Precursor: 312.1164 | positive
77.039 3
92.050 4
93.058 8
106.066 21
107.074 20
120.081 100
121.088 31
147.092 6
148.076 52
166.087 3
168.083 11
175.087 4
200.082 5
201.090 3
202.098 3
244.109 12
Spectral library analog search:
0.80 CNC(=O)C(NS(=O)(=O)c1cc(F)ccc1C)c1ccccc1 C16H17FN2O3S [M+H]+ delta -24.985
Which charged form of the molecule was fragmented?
[M+H]+
Based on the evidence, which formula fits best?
C14H15F2N3O3
Which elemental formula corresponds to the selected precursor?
C14H16F2N3O3+
Can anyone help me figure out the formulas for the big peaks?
200.082 C11H10N3O+, 148.076 C9H10NO+, 121.088 C8H11N+, 120.081 C8H10N+, 106.066 C7H8N+
Functional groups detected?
amide; pyridine
Give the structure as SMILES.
Cc1cncc(CCC(=O)Nc2c(OC(F)F)noc2C)c1
MS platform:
Bruker timsTOF Pro 2
Which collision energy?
40 eV
CCS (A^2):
164.1
